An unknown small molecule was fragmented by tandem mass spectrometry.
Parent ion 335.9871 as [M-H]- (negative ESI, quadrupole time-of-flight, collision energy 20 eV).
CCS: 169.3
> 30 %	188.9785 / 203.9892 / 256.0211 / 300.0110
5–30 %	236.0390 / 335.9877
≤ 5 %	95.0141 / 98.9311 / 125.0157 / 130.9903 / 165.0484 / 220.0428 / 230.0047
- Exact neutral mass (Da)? 336.9942
- Formula, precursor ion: C12H12Cl2NO4S-
- Top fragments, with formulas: 300.0110 C12H11ClNO4S-, 256.0211 C11H11ClNO2S-, 236.0390 C11H10NO3S-, 203.9892 C7H7ClNO2S-, 188.9785 C7H6ClO2S-
- The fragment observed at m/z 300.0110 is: C12H11ClNO4S-
- Characteristic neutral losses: ClH (hydrogen chloride) to 300.0110
- Which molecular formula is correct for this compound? C12H13Cl2NO4S
- How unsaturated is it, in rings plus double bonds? 6
- List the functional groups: carboxylic acid, sulfonamide, benzene ring, aryl chloride
- Compound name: 4-chloro-2-(2-chloro-4-methylbenzenesulfonamido)pent-4-enoic acid
- Give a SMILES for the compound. C=C(Cl)CC(NS(=O)(=O)c1ccc(C)cc1Cl)C(=O)O
